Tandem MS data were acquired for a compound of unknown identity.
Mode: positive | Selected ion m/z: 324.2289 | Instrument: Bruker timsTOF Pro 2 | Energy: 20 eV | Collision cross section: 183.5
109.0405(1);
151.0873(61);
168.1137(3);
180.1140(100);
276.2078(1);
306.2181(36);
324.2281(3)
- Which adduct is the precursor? [M+H]+
- Major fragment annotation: 306.2181 C17H28N3O2+, 180.1140 C9H14N3O+, 151.0873 C8H11N2O+
- What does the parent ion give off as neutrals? H2O (water) to 306.2181
- Neutral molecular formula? C17H29N3O3
- Putative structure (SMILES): Cc1cc(C(=O)NCC(C)(C)C2(O)CCOCC2)nn1C(C)C
